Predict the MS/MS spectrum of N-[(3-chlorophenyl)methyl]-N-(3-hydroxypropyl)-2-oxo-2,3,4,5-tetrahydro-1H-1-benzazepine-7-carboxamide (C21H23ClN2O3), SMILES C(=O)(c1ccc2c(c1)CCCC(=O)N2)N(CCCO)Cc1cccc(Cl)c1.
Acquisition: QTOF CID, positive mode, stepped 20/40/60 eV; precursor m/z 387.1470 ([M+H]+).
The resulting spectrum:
115.0542; 41 C9H7+ / 116.0621; 76 C9H8+ / 117.0651; 72 / 125.0153; 64 C7H6Cl+ / 132.0809; 50 C9H10N+ / 144.0573; 55 / 145.0647; 33 C10H9O+ / 160.0760; 51 C10H10NO+ / 171.0443; 34 C11H7O2+ / 188.0711; 999 C11H10NO2+ / 387.1475; 105 C21H24ClN2O3+
CCS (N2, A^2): 197.8
